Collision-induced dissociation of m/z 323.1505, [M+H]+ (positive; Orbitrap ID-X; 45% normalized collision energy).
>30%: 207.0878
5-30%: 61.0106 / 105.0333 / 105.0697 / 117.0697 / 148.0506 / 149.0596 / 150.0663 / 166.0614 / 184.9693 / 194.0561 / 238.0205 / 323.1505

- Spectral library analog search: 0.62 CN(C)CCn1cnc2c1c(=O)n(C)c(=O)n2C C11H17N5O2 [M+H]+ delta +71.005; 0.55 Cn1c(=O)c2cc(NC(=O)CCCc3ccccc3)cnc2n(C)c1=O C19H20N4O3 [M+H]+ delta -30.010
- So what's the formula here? C18H18N4O2
